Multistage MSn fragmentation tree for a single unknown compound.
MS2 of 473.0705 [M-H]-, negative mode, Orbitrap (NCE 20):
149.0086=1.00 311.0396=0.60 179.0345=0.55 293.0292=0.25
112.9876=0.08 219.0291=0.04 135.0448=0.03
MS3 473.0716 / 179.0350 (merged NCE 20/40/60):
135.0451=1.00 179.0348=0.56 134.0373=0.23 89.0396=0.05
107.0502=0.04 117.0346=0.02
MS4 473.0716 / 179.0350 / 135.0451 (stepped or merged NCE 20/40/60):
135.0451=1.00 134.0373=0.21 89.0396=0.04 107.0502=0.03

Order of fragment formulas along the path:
C22H17O12-, minus C13H10O8 gives C9H7O4-, minus CO2 gives C8H7O2-
{"formula": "C22H18O12", "name": "Chicoric acid", "smiles": "O=C(O)C(OC(=O)C=Cc1ccc(O)c(O)c1)C(OC(=O)C=Cc1ccc(O)c(O)c1)C(=O)O"}
